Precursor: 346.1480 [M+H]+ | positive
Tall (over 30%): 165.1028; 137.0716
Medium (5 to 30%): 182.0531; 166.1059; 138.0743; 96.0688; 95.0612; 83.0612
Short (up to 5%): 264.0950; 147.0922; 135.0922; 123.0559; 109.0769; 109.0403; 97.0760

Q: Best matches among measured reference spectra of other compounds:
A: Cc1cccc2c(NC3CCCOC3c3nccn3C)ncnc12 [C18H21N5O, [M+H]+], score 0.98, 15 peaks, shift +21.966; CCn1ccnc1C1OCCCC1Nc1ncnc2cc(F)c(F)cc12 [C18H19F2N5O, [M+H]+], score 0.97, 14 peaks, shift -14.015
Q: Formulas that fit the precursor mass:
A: C13H29Cl2N3OS (-0.3 ppm), C9H19ClF3N9 (+0.9 ppm), C17H17F2N5O (+1.8 ppm), C15H27Cl2F2NO (-8.8 ppm); 58 CHNOPSFCl formulas within 10 ppm
Q: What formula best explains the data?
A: C17H17F2N5O
Q: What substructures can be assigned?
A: benzene ring, imidazole, pyrimidine, aryl fluoride
Q: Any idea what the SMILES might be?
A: Cn1ccnc1C1OCCCC1Nc1ncnc2cc(F)c(F)cc12
Q: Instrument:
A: Bruker timsTOF Pro 2
Q: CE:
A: 40 eV
Q: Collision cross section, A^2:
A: 178.4
